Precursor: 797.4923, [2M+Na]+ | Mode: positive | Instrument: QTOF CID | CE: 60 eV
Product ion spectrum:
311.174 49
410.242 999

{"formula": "C22H33N3O3", "smiles": "COc1cccc2c1CCN(C(=O)C1CCCN(C(=O)NCC(C)C)C1)CC2", "name": "3-(6-methoxy-2,3,4,5-tetrahydro-1H-3-benzazepine-3-carbonyl)-N-(2-methylpropyl)piperidine-1-carboxamide"}
